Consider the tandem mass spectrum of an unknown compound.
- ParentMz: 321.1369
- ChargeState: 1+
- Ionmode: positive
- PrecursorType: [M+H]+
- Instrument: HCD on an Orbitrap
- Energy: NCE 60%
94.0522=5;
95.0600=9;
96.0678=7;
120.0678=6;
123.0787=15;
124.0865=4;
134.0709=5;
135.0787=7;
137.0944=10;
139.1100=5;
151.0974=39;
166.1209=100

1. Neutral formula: C15H20N4O2S
2. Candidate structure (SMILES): Cc1nc(N(C)C)nc(C)c1NS(=O)(=O)Cc1ccccc1
